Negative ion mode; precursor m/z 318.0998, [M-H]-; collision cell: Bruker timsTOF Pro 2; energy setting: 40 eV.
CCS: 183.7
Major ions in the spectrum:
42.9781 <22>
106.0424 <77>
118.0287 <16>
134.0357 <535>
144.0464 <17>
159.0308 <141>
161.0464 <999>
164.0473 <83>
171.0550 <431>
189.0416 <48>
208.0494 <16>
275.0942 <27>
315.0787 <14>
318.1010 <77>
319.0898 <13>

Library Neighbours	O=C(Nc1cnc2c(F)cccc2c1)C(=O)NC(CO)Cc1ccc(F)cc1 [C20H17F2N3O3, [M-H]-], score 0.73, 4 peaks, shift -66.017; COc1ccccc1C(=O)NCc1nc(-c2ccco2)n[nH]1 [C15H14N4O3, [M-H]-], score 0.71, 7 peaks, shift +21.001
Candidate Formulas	C17H13N5O2 (+0.5 ppm), C10H18F4N3O2P (-0.6 ppm), C9H18ClN9S (-7.4 ppm); 50 CHNOPSFCl formulas within 10 ppm
Formula	C17H13N5O2
Precursor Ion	C17H12N5O2-
Smiles	c1(-c2n[nH]c(CNC(=O)c3ccc4ccccc4n3)n2)ccco1
